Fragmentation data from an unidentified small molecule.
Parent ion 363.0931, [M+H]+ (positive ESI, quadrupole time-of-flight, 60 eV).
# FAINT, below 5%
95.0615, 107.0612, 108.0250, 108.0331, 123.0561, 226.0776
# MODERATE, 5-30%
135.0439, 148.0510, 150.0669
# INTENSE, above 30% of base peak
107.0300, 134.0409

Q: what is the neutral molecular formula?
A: C16H15FN4O3S
Q: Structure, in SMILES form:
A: CS(=O)(=O)N1CCc2c(ncn(Cc3cc(F)ccc3C#N)c2=O)C1
